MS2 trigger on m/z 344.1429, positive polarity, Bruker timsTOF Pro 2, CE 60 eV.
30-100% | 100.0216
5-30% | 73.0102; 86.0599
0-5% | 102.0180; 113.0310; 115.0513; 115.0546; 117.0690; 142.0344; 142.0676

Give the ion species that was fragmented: [M+H]+. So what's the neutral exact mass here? 343.1354. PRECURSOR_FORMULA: C18H22N3O2S+. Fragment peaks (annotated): 115.0546 C9H7+, 115.0513 C4H7N2O2+, 100.0216 C4H6NS+, 86.0599 C4H8NO+. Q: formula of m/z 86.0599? C4H8NO+. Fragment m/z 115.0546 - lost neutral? C9H15N3O2S. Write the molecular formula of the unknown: C18H21N3O2S. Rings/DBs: 10. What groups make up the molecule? urea, benzene ring, morpholine, thiazole. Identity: N-({bicyclo[4.2.0]octa-1,3,5-trien-7-yl}methyl)-3-(4-methyl-1,3-thiazol-2-yl)morpholine-4-carboxamide. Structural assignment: Cc1csc(C2COCCN2C(=O)NCC2Cc3ccccc32)n1.
